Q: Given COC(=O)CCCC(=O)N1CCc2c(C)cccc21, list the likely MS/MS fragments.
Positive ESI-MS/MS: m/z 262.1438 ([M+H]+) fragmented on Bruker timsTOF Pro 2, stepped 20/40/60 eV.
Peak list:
101.0601:19[C5H9O2+] 105.0704:4[C8H9+] 115.0548:14[C9H7+] 116.0519:6[C8H6N+] 117.0583:14[C8H7N+] 118.0655:7[C8H8N+] 119.0736:14[C8H9N+] 129.0551:20[C6H9O3+] 132.0813:20[C9H10N+] 134.0971:48[C9H12N+] 140.0497:4[C10H6N+] 142.0658:42[C10H8N+] 160.0765:27[C10H10NO+] 202.1237:90[C13H16NO+] 230.1181:100[C14H16NO2+] 262.1446:4[C15H20NO3+]
